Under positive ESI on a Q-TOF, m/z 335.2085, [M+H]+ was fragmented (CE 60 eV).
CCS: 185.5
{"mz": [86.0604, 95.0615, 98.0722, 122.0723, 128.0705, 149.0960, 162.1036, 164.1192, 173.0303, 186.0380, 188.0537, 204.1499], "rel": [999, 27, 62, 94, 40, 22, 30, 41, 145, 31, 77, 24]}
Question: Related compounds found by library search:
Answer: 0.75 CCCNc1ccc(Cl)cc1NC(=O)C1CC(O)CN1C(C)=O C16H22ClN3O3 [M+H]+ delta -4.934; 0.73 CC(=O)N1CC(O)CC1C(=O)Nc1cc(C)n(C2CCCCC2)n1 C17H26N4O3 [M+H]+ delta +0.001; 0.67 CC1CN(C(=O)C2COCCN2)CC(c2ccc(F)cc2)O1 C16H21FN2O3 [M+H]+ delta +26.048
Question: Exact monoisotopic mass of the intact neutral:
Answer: 334.2005
Question: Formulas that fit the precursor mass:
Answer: C17H26N4O3 (+2.2 ppm), C15H31N2O4P (-2.8 ppm), C16H30O7 (+6.2 ppm); 20 CHNOPSFCl formulas within 10 ppm
Question: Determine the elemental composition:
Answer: C17H26N4O3
Question: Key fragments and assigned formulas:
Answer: 164.1192 C9H14N3+, 128.0705 C6H10NO2+, 122.0723 C6H8N3+, 98.0722 C4H8N3+, 86.0604 C4H8NO+
Question: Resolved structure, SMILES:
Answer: CC(=O)N1CCOCC1C(=O)Nc1cc(C)n(C2CCCCC2)n1
